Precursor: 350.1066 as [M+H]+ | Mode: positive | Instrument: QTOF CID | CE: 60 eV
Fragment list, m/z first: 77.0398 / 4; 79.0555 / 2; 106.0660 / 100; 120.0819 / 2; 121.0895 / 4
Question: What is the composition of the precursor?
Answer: C17H20NO5S+
Question: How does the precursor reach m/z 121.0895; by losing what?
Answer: C9H9O5S
Question: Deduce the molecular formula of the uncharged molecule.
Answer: C17H19NO5S
Question: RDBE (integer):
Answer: 9
Question: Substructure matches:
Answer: carboxylic acid; aniline nitrogen; sulfonamide; benzene ring
Question: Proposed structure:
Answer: c1(OCC)ccc(S(=O)(=O)N(CC)c2ccccc2)cc1C(=O)O
Question: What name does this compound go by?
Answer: 2-ethoxy-5-[ethyl(phenyl)sulfamoyl]benzoic acid
